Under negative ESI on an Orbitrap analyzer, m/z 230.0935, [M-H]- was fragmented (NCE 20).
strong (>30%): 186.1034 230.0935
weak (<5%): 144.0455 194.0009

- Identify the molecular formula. C12H13N3O2
- Write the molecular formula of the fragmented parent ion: C12H12N3O2-
- Propose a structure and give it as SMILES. O=C(O)c1cnc2c(cnn2C2CCCC2)c1
